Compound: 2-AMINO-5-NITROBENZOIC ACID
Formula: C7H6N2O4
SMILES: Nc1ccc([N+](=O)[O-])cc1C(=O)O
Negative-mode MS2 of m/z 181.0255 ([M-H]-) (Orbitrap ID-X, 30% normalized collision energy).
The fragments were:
45.9930 (3), 107.0371 (14), 137.0350 (100)
